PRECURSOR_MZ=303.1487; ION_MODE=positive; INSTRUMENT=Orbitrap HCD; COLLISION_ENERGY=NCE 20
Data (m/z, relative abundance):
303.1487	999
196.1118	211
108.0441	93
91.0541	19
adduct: [M+H]+
formula: C20H18N2O
smiles: O=C(c1cccnc1)N(Cc1ccccc1)Cc1ccccc1
name: N,N-dibenzylpyridine-3-carboxamide
